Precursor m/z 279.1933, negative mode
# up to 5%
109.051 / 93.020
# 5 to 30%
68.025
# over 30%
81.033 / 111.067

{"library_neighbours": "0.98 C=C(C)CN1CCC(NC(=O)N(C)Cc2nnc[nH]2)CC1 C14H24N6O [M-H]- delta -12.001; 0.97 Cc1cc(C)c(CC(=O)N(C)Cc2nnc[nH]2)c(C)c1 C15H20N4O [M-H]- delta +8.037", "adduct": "[M-H]-", "formula": "C13H24N6O", "fragments": "111.067 C4H7N4-, 81.033 C5H5O-, 68.025 C2H2N3-", "smiles": "[nH]1cnnc1CN(C)C(=O)NCC1CCCCN1CC", "instrument": "Bruker timsTOF Pro 2", "collision_energy": "60 eV", "ccs": "170.5"}
